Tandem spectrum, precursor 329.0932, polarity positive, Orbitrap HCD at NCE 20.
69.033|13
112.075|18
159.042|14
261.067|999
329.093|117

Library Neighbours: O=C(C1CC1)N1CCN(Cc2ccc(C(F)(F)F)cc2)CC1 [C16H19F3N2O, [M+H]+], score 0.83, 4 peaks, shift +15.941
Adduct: [M+H]+
Candidate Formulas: C15H15F3N2OS (+0.6 ppm), C11H17N6O2PS (-3.7 ppm), C12H22ClFN2OS2 (+4.0 ppm), C12H17ClN6OS (-4.2 ppm); 44 CHNOPSFCl formulas within 5 ppm
Formula: C15H15F3N2OS
Fragments: 261.067 C11H12F3N2S+
Name: GNF-Pf-2365
Smiles: O=C(C1CC1)N1CCN=C1SCc1ccc(C(F)(F)F)cc1
